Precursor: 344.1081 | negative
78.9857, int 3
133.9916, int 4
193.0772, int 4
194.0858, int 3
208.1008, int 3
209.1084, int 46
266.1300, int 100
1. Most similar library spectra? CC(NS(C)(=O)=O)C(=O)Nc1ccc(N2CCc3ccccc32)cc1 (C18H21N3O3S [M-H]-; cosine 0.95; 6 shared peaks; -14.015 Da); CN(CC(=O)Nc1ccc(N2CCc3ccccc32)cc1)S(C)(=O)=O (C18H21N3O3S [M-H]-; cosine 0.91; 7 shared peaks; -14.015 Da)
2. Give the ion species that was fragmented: [M-H]-
3. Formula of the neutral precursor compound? C17H19N3O3S
4. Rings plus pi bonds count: 10
5. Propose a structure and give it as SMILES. O=C(CNS(C)(=O)=O)Nc1ccc(N2CCc3ccccc32)cc1
6. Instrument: Bruker timsTOF Pro 2
7. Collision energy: 40 eV
8. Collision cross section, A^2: 191.4
